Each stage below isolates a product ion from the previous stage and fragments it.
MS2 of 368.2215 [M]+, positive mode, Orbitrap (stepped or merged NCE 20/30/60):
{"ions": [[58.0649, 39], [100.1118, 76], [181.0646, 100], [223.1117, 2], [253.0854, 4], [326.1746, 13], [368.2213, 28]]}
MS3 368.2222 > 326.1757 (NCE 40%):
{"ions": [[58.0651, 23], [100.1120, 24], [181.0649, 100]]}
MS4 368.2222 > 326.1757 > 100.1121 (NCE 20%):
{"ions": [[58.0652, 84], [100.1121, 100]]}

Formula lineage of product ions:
C23H30NO3+ -(C3H6)-> C20H24NO3+ -(C14H10O3)-> C6H14N+
formula: C23H30NO3+
class: Organoheterocyclic compounds > Benzopyrans > 1-benzopyrans
smiles: CC(C)[N+](C)(CCOC(=O)C1c2ccccc2Oc2ccccc21)C(C)C
name: propantheline
